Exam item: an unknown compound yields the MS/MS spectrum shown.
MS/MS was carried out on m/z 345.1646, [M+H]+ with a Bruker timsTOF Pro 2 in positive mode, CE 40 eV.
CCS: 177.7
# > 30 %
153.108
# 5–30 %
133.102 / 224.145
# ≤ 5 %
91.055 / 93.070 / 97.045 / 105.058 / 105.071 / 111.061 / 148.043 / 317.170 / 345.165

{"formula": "C16H25FN2O3S", "groups": "amide; sulfonamide", "smiles": "O=C(NCCN1CCCS1(=O)=O)C12CC3CC(CC(F)(C3)C1)C2"}
